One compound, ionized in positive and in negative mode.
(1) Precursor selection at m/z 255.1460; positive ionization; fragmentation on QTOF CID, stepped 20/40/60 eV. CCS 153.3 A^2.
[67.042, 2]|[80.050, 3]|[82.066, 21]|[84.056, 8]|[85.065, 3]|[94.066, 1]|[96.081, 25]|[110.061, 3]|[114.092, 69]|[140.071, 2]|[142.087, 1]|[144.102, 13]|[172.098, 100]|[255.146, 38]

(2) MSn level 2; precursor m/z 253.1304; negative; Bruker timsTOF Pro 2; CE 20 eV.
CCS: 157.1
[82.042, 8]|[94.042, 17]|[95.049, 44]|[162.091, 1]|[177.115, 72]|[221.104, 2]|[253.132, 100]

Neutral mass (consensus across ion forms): 254.1387 from 255.1460 as [M+H]+; 254.1377 from 253.1304 as [M-H]-
Question: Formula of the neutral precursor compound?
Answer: C11H18N4O3
Question: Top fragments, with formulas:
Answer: from the [M+H]+ precursor, 172.098 C8H14NO3+, 144.102 C7H14NO2+, 114.092 C6H12NO+, 96.081 C6H10N+, 82.066 C5H8N+
Question: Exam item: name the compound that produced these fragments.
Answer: 2-(methoxymethyl)-1-[(1-methyl-1H-1,2,3-triazol-5-yl)methyl]pyrrolidine-2-carboxylic acid
Question: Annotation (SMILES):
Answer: COCC1(C(=O)O)CCCN1Cc1cnnn1C
